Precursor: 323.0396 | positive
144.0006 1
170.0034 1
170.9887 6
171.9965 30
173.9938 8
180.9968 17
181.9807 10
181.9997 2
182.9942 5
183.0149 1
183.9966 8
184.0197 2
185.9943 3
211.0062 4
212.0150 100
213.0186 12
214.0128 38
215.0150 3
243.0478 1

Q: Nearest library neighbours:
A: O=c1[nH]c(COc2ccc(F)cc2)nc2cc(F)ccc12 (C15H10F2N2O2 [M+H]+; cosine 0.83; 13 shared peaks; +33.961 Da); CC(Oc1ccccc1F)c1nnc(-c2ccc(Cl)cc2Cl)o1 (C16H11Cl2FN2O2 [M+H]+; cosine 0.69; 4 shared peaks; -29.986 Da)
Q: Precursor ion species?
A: [M+H]+
Q: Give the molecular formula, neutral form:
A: C15H9ClF2N2O2
Q: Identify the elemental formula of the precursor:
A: C15H10ClF2N2O2+
Q: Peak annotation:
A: 181.9807 C8H2ClFNO+; 180.9968 C8H3ClFN2+
Q: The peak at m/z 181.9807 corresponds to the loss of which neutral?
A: C7H8FNO
Q: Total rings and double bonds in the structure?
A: 11
Q: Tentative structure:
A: O=c1[nH]c(COc2ccc(F)cc2)nc2cc(F)c(Cl)cc12
Q: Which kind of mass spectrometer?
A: Bruker timsTOF Pro 2
Q: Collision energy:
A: 40 eV
Q: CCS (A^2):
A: 170.7
